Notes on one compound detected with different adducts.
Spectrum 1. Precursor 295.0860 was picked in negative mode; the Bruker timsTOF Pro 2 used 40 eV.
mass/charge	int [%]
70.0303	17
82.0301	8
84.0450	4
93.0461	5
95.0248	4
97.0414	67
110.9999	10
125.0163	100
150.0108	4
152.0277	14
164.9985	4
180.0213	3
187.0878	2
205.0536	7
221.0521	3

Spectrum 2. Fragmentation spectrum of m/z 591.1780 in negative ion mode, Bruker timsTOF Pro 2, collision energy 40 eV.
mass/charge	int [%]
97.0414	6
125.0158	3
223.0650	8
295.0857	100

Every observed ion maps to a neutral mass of 296.0933 from 295.0860 as [M-H]-, 296.0926 from 591.1780 as [2M-H]-.
{"formula": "C14H17ClN2O3", "fragments": "from the [2M-H]- precursor, 295.0857 C14H16ClN2O3-; 223.0650 C11H12ClN2O-; 125.0158 C7H6Cl-; 97.0414 C4H5N2O-", "smiles": "O=C(O)CCN1CCN(Cc2ccc(Cl)cc2)C(=O)C1", "name": "3-{4-[(4-chlorophenyl)methyl]-3-oxopiperazin-1-yl}propanoic acid"}
